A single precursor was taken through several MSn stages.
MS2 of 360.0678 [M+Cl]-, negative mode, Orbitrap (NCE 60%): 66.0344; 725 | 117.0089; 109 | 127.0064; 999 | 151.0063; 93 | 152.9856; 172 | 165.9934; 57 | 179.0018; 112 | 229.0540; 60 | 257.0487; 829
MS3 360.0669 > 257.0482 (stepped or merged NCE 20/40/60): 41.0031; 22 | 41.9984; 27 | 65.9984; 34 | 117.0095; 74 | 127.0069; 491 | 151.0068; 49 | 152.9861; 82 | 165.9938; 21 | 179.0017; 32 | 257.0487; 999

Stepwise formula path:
C18H16Cl2N3O- -(C4H6ClN)-> C14H10ClN2O-
1. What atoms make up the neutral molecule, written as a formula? C18H16ClN3O
2. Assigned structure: O=C(Nc1ccc(Cl)nc1)C(Cc1ccccc1)n1cccc1
